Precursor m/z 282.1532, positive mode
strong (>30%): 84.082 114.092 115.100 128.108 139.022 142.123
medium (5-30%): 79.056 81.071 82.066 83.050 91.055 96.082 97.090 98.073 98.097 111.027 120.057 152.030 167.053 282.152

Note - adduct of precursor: [M+H]+
Formula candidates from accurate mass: C8H23N7S2 (+1.0 ppm), C13H17F2N5 (+2.6 ppm), C15H23NO2S (+3.5 ppm), C7H20ClN9O (-7.2 ppm), C12H27NO2S2 (-8.5 ppm); 13 CHNOPSFCl formulas within 10 ppm
Deduce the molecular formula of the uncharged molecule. C15H23NO2S
Precursor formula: C15H24NO2S+
Characteristic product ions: 84.082 = tetrahydropyridinium (piperidine type)
Annotated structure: CSc1ccc(OCCN2CCC(CO)CC2)cc1
Instrument: Bruker timsTOF Pro 2
Energy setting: 40 eV
Collision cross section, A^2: 172.2
